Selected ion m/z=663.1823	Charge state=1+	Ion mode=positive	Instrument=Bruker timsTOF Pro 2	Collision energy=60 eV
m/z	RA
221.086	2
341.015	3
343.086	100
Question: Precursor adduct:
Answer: [2M+Na]+
Question: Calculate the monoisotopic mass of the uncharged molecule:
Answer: 320.0972
Question: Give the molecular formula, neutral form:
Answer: C16H14F2N2O3
Question: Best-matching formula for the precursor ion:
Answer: C32H28F4N4NaO6+
Question: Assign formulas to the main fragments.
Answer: 343.086 C16H14F2N2NaO3+
